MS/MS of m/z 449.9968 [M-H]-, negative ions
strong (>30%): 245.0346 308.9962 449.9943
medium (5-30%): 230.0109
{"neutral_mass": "451.0039", "candidate_formulas": "C16H13ClF3N3O3S2 (+0.4 ppm), C21H4F3N3O6 (-2.5 ppm), C16H11Cl2N7O3S (+4.4 ppm); 175 CHNOPSFCl formulas within 5 ppm", "formula": "C16H13ClF3N3O3S2", "class": "Benzene and substituted derivatives / Sulfanilides", "groups": "methoxy, aniline nitrogen, sulfonamide, benzene ring, thiophene, pyrazole, trifluoromethyl", "smiles": "COc1ccc(Cl)cc1NS(=O)(=O)c1cc(-c2cc(C(F)(F)F)[nH]n2)sc1C", "name": "N-(5-chloro-2-methoxyphenyl)-2-methyl-5-[5-(trifluoromethyl)-1H-pyrazol-3-yl]thiophene-3-sulfonamide", "instrument": "Orbitrap ID-X", "collision_energy": "20% (normalized)"}
